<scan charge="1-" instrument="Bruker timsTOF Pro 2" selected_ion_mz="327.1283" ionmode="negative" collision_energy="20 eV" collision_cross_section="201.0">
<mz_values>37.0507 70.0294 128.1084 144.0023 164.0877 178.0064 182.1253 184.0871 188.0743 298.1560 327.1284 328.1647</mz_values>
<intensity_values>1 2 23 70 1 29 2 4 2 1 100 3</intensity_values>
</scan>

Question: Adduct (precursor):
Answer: [M-H]-
Question: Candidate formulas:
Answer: C16H22ClFN2O2 (+0.6 ppm), C11H19F3N4O4 (-0.8 ppm), C14H26F2O2S2 (+4.1 ppm), C12H15F3N8 (-4.9 ppm), C13H20N4O6 (-8.3 ppm); 47 CHNOPSFCl formulas within 10 ppm
Question: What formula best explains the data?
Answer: C16H22ClFN2O2
Question: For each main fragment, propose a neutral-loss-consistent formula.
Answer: 178.0064 C9H5ClNO-; 144.0023 C6H4ClFN-; 128.1084 C7H14NO-
Question: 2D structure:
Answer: CCC1(CO)CCCN1CCC(=O)Nc1ccc(Cl)cc1F
